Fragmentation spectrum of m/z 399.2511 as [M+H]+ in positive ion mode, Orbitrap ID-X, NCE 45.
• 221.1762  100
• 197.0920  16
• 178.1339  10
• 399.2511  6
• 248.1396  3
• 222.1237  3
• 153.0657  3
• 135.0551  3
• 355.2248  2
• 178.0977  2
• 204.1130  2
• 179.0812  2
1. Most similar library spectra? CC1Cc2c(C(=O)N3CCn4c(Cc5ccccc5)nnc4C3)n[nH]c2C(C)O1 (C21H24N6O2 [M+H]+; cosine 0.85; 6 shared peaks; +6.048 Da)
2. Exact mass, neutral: 398.2430
3. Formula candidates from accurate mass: C18H39FN2O2S2 (+0.3 ppm), C21H30N6O2 (+2.0 ppm), C19H35N4O3P (-2.1 ppm), C19H40FO3PS (+4.6 ppm); 27 CHNOPSFCl formulas within 5 ppm
4. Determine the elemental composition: C21H30N6O2
5. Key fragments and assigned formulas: 248.1396 C13H18N3O2+, 221.1762 C12H21N4+, 178.1339 C10H16N3+
6. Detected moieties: amide; piperazine; pyrazole; pyrimidine
7. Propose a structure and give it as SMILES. Cc1cc(N2CCN(C(=O)c3n[nH]c4c3CC(C)OC4C)CC2)nc(C(C)C)n1
